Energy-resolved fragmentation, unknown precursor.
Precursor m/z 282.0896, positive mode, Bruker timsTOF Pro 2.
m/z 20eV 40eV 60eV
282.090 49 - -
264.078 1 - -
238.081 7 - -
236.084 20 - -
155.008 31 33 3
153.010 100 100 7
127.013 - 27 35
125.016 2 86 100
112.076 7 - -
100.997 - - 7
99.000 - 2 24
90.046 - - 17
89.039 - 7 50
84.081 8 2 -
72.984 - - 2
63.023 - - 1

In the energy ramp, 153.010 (C8H6ClO+) starts as the base peak and 125.016 (C7H6Cl+) ends as it.
Adduct: [M+H]+
Fragments: 236.084 C13H15ClNO+, 153.010 C8H6ClO+, 125.016 C7H6Cl+, 90.046 C7H6+, 89.039 C7H5+
Formula: C14H16ClNO3
Smiles: c1c(Cl)cc(C)cc1C(=O)N1CCC(C)(C(=O)O)C1
